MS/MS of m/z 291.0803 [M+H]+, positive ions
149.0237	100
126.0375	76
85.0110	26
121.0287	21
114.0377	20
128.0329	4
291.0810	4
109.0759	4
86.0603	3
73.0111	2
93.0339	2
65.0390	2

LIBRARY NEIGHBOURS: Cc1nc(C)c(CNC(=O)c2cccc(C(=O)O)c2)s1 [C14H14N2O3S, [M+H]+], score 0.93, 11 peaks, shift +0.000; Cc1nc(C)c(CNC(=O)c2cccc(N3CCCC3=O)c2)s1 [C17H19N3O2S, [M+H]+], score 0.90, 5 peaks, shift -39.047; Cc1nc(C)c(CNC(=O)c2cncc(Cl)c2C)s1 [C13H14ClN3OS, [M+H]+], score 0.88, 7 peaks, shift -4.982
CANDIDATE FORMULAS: C7H20ClN4O2PS (-1.0 ppm), C14H14N2O3S (+1.8 ppm), C15H7FN6 (+4.8 ppm), C8H15N6O2PS (+5.3 ppm), C15H15O4P (+7.7 ppm); 55 CHNOPSFCl formulas within 10 ppm
FORMULA: C14H14N2O3S
FRAGMENTS: 149.0237 C8H5O3+, 126.0375 C6H8NS+, 121.0287 C7H5O2+, 114.0377 C5H8NS+
SMILES: Cc1nc(C)c(CNC(=O)c2ccc(C(=O)O)cc2)s1
INSTRUMENT: Bruker timsTOF Pro 2
COLLISION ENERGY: 40 eV
CCS: 172.8
